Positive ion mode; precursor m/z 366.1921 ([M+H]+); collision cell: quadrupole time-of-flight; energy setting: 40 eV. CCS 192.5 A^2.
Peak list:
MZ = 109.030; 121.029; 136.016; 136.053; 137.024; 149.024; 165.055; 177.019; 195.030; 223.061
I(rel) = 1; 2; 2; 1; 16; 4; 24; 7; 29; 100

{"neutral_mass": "365.1838", "precursor_ion": "C19H28NO6+", "fragments": "223.061 C11H11O5+, 195.030 C9H7O5+, 165.055 C9H9O3+", "formula": "C19H27NO6", "rdbe": "7", "smiles": "CCOc1cc(C(=O)N2CCOCC2CC(C)C)ccc1OCC(=O)O"}
